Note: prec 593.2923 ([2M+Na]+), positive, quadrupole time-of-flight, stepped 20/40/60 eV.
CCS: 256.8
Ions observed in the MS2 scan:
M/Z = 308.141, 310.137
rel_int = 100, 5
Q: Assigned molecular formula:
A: C13H23N3O2S
